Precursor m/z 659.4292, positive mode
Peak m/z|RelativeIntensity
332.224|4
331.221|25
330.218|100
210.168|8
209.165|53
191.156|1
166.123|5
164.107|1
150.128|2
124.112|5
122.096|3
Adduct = [2M+H]+
Formula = C19H27N3O2
Precursor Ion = C38H55N6O4+
Fragments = 330.218 C19H28N3O2+, 209.165 C12H21N2O+, 166.123 C10H16NO+, 124.112 C8H14N+
Smiles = CC(=O)N1CC2CCCC(NC(C)C(=O)Nc3ccccc3)C2C1
Instrument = Bruker timsTOF Pro 2
Collision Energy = stepped 20/40/60 eV
Ccs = 248.8
